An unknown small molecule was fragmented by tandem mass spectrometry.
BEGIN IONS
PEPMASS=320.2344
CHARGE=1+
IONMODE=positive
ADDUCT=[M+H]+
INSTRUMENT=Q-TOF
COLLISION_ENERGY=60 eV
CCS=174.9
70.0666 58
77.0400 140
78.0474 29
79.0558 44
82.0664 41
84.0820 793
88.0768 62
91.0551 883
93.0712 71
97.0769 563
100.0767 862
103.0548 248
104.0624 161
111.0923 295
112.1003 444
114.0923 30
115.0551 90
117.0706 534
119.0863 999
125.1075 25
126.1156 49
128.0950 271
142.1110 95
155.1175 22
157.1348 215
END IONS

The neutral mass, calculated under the [M+H]+ assumption, is 320.2344 - 1.0073 = 319.2271 Da.
Mass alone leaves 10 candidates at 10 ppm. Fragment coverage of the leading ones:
C15H30FN3O3 0.0 ppm, 59%
C18H29N3O2 +3.6 ppm, 96%
C11H26FN9O +8.4 ppm, 59%
C23H29N -9.0 ppm, 54%
With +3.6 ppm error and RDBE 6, C18H29N3O2 fits the fragments better than the alternatives.
Main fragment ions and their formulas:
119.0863 C9H11+, loss of C9H19N3O2
100.0767 C5H10NO+, loss of C13H20N2O
97.0769 C5H9N2+, loss of C13H21NO2
91.0551 C7H7+, loss of C11H23N3O2; benzyl/tropylium
84.0820 C5H10N+, loss of C13H20N2O2
Annotated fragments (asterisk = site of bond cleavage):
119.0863 *C(C)c1ccccc1C
97.0769 *CN1CCN(*)CC1
91.0551 *c1ccccc1C
We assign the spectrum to 2-[4-(2-hydroxyethyl)piperazin-1-yl]-N-[1-(2-methylphenyl)ethyl]propanamide, formula C18H29N3O2, SMILES Cc1ccccc1C(C)NC(=O)C(C)N1CCN(CCO)CC1.
